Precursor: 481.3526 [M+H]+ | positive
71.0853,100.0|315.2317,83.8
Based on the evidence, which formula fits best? C28H48O6
So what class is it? Steroids and steroid derivatives / Steroid lactones
Present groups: lactone; alcohol
Annotation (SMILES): CC(C)C(C)C(O)C(O)C(C)C1CCC2C3COC(=O)C4CC(O)C(O)CC4(C)C3CCC12C
Documented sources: Vicia faba, Catharanthus roseus, Arabidopsis thaliana and 8 more
Which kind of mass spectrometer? Orbitrap ID-X
Which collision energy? NCE 15%
